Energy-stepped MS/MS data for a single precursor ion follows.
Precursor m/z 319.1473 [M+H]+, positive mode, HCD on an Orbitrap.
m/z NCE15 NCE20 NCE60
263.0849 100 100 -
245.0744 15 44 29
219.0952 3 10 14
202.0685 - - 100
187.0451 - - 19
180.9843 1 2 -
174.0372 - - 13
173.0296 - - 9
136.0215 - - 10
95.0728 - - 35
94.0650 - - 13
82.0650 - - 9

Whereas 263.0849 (C13H15N2O2S+) is the most intense fragment under gentle conditions, 202.0685 (C12H12NS+) prevails under harsh ones.
Fragments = 263.0849 C13H15N2O2S+; 245.0744 C13H13N2OS+; 219.0952 C12H15N2S+; 202.0685 C12H12NS+; 187.0451 C11H9NS+; 174.0372 C10H8NS+; 136.0215 C7H6NS+; 95.0728 C6H9N+
Formula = C17H22N2O2S
Smiles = CC(C)(C)OC(=O)N1CCC(c2nc3ccccc3s2)CC1
